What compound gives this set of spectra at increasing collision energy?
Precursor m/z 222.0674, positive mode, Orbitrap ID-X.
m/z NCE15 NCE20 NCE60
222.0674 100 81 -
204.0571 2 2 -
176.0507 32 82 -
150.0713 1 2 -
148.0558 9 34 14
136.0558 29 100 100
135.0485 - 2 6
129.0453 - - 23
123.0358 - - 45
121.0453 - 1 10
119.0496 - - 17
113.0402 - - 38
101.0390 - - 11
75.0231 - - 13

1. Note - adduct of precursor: [M+H]+
2. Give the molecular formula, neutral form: C10H8FN3O2
3. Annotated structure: c1cc(F)ccc1-n1nnc(C(=O)O)c1C
